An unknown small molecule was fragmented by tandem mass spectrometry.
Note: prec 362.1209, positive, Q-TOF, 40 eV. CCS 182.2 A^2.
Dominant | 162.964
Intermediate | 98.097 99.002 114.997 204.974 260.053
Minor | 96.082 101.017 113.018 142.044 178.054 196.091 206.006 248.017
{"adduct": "[M+H]+", "formula": "C14H23N3O4S2", "groups": "amide; sulfonamide; thiazole", "name": "N-{5-[(4-propoxyazepan-1-yl)sulfonyl]-1,3-thiazol-2-yl}acetamide", "smiles": "CCCOC1CCCN(S(=O)(=O)c2cnc(NC(C)=O)s2)CC1"}
